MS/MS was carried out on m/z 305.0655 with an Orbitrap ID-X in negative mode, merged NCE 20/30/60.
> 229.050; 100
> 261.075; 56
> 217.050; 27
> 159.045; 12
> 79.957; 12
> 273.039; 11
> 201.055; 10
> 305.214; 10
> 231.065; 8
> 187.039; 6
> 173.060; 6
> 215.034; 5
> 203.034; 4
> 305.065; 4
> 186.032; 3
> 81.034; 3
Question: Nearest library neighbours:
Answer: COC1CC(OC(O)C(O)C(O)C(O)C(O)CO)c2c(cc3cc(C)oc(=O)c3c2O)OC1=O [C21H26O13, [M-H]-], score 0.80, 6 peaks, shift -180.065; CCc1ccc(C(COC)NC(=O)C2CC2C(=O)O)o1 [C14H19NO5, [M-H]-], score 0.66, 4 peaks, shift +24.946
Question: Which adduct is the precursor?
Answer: [M-H]-
Question: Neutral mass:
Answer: 306.0740
Question: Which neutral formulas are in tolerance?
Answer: C9H21ClFN2O2PS (-2.0 ppm), C17H8F2N4 (+3.5 ppm), C15H14O7 (-3.8 ppm); 36 CHNOPSFCl formulas within 5 ppm
Question: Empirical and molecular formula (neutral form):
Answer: C15H14O7
Question: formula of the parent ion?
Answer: C15H13O7-
Question: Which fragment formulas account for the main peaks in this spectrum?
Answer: 273.039 C14H9O6-; 261.075 C14H13O5-; 229.050 C13H9O4-; 217.050 C12H9O4-; 159.045 C10H7O2-
Question: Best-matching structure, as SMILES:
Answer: COC(C=Cc1c(O)cc2cc(C)oc(=O)c2c1O)C(=O)O
